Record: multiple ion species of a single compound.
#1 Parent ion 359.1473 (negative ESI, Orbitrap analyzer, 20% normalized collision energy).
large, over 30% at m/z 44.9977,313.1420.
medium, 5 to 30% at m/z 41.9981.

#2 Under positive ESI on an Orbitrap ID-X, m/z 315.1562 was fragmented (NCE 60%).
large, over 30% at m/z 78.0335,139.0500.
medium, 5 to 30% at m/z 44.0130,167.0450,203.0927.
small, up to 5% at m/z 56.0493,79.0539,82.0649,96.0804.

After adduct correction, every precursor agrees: 314.1491 from 359.1473 as [M+HCOO]-, 314.1489 from 315.1562 as [M+H]+.
Q: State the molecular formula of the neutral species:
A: C15H18N6O2
Q: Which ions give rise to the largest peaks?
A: from the [M+HCOO]- precursor, 313.1420 C15H17N6O2-; 41.9981 CNO-
Q: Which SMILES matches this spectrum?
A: NC(=O)c1ccc(C(=O)N2CCCC(Cn3ccnn3)C2)nc1
